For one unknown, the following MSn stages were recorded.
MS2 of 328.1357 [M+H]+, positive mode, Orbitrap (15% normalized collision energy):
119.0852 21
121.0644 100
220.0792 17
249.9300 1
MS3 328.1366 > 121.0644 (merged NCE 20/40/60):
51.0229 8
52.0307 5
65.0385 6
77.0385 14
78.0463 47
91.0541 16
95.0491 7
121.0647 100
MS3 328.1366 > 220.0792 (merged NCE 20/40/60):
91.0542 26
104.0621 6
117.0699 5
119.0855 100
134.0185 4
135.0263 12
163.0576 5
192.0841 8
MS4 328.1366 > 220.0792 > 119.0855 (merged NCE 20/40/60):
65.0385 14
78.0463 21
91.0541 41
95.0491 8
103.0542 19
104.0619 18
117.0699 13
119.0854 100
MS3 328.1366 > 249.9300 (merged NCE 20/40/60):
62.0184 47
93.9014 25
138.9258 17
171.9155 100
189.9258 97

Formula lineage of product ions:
C19H22NO2S+ -(C11H13NOS)-> C8H9O+
C19H22NO2S+ -(C7H8O)-> C12H14NOS+ -(C3H3NOS)-> C9H11+
Question: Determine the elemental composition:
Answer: C19H21NO2S
Question: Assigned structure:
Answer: CCc1ccc(C2SCC(=O)N2Cc2ccc(OC)cc2)cc1
